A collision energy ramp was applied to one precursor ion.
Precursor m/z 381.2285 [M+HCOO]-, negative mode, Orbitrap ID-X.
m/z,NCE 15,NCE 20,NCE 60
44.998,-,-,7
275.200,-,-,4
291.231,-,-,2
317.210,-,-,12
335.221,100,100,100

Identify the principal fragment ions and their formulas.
317.210 C20H29O3-
Predicted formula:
C20H32O4
Which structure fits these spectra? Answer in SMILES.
C=C1CCC2C(C)(C(=O)O)CCCC2(C)C1CCC(C)CC(=O)O
Chemical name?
Dihydroagathic acid
Which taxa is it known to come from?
Pinus sylvestris, Pinus merkusii, Pinus nigra and 7 more
